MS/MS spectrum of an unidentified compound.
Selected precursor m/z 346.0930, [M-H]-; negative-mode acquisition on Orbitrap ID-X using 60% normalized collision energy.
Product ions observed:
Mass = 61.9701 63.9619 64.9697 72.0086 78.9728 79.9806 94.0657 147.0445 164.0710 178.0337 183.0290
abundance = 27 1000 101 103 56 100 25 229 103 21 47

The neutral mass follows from [M-H]- as 346.0930 + 1.0073 = 347.1003 Da.
Mass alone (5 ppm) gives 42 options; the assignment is C15H19F2NO4S, error 0.0 ppm, RDBE 6.
Peak-by-peak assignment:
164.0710 C9H10NO2-, loss of C6H8F2O2S
147.0445 C9H7O2-, loss of C6H11F2NO2S
79.9806 H2NO2S-, loss of C15H16F2O2
78.9728 HNO2S-, loss of C15H17F2O2
72.0086 C2H2NO2-, loss of C13H16F2O2S
64.9697 HO2S-, loss of C15H17F2NO2
63.9619 O2S-, loss of C15H18F2NO2
Rough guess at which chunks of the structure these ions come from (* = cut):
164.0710 *NC(Cc1ccccc1)C(=O)O
147.0445 *C(Cc1ccccc1)C(=O)O
79.9806 *NS(*)(=O)=O
78.9728 *NS(*)(=O)=O
Our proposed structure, c1ccccc1CC(NS(=O)(=O)CC1CCCC1(F)F)C(=O)O, matches the formula C15H19F2NO4S.
